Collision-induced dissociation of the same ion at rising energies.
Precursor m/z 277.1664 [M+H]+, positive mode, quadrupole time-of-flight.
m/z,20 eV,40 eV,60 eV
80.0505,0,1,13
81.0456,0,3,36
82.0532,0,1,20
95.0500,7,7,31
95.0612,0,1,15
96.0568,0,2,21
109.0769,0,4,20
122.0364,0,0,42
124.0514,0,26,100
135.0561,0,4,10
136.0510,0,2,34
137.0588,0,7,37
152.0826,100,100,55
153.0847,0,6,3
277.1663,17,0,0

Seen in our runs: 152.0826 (C7H10N3O+) tops the low-energy scan, 124.0514 (C5H6N3O+) tops the high-energy scan.
1. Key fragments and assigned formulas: 152.0826 C7H10N3O+, 137.0588 C8H9O2+, 136.0510 C6H6N3O+, 135.0561 C7H7N2O+, 124.0514 C5H6N3O+, 122.0364 C5H4N3O+, 109.0769 C6H9N2+, 96.0568 C4H6N3+
2. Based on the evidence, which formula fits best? C14H20N4O2
3. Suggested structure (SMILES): CCc1nn(C)cc1NC(=O)N(C)C(C)c1ccco1
